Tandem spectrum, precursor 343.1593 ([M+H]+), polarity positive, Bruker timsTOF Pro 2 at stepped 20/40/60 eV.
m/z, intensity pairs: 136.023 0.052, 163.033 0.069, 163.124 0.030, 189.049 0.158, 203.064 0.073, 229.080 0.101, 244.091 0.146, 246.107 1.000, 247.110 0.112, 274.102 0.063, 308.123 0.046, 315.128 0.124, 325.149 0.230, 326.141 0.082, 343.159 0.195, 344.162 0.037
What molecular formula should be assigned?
C18H22N4OS
Please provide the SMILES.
NC1(C(=O)N2CCC(c3nc(-c4ccncc4)cs3)CC2)CCC1
Identify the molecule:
1-{4-[4-(pyridin-4-yl)-1,3-thiazol-2-yl]piperidine-1-carbonyl}cyclobutan-1-amine
